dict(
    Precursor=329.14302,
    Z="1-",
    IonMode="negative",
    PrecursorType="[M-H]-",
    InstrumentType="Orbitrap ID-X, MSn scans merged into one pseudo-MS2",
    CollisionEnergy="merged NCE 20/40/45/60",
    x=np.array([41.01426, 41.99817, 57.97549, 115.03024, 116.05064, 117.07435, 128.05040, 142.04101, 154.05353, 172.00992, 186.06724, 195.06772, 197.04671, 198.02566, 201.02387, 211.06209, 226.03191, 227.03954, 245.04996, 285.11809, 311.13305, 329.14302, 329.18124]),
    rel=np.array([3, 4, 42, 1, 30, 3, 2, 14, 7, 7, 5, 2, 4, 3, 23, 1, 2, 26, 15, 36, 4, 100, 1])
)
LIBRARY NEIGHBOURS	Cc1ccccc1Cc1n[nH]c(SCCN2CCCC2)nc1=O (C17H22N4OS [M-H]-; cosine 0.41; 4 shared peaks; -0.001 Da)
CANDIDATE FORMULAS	C11H25Cl2FN6 (+0.4 ppm), C9H26N6O3S2 (-1.5 ppm), C17H22N4OS (-3.4 ppm); 24 CHNOPSFCl formulas within 5 ppm
FORMULA	C17H22N4OS
RDBE	9
SMILES	CCCCCCSc1nnc2c(n1)OC(C)Nc1ccccc1-2
NAME	3-(hexylsulfanyl)-6-methyl-6,7-dihydro[1,2,4]triazino[5,6-d][3,1]benzoxazepine
